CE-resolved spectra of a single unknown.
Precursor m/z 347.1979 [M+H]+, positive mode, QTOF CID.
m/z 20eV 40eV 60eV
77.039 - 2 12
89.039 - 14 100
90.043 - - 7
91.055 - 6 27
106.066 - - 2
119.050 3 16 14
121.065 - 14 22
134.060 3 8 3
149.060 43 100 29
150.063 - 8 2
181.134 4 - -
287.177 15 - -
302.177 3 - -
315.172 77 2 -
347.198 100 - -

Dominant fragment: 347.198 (C19H27N2O4+) at low energy, 89.039 (C7H5+) at high energy.
formula: C19H26N2O4
smiles: COCc1cccc(C(=O)N2CCC(C3CCC(C(N)=O)O3)CC2)c1
